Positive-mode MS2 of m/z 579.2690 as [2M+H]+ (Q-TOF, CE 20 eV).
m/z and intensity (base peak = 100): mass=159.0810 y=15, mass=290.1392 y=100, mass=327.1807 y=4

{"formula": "C16H19NO4", "fragments": "290.1392 C16H20NO4+, 159.0810 C11H11O+", "smiles": "O=C(O)C1COCCN1C(=O)c1ccc2c(c1)CCCC2"}
